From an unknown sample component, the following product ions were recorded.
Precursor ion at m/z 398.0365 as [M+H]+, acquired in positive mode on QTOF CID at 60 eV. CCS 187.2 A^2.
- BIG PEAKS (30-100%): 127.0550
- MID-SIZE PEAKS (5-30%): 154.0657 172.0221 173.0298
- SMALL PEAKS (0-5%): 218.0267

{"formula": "C19H12ClN3O3S", "smiles": "O=S1(=O)c2cccc3cccc(c23)N1Cc1nc(-c2cccc(Cl)c2)no1"}
